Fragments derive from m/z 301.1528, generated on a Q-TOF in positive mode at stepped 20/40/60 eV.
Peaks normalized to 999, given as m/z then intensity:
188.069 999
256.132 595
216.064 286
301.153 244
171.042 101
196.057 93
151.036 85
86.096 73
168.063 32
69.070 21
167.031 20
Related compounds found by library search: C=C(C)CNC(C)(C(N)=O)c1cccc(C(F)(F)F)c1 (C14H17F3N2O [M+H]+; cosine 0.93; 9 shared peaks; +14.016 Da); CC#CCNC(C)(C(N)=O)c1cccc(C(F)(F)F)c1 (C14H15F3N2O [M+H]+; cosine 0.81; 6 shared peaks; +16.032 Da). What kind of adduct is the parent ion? [M+H]+. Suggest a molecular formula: C15H19F3N2O. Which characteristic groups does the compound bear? amide; secondary amine; benzene ring; trifluoromethyl. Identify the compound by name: 2-[(cyclobutylmethyl)amino]-2-[3-(trifluoromethyl)phenyl]propanamide. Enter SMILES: C(N)(=O)C(C)(NCC1CCC1)c1cccc(C(F)(F)F)c1.
